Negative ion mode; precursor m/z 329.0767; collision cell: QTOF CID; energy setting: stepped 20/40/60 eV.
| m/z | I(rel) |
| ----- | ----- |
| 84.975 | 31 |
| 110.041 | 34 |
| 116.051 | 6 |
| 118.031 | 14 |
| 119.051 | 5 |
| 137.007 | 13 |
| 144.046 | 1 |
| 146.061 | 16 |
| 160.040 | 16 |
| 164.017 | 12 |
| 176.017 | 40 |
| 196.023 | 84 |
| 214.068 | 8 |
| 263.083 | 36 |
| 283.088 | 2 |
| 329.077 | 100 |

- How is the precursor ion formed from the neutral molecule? [M-H]-
- Composition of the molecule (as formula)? C17H15FN2O2S
- Present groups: amide; thioether; benzene ring; aryl fluoride
- Output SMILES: O=C(Nc1ccccc1F)C1CSCN1C(=O)c1ccccc1
